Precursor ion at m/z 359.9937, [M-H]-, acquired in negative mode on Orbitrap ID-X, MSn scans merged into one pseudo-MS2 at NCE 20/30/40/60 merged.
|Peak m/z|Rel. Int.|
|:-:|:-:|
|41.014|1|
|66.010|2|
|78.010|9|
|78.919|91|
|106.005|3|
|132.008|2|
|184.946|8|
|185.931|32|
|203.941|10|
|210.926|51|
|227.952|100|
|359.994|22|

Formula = C10H12BrN5O5
Fragments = 227.952 C5H3BrN5O-; 210.926 C5BrN4O-; 184.946 C4H2BrN4-; 78.919 Br-
Class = Nucleosides, nucleotides, and analogues > Purine nucleosides
Smiles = Nc1nc(=O)c2nc(Br)n(C3OC(CO)C(O)C3O)c2[nH]1
Name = 8-Bromoguanosine
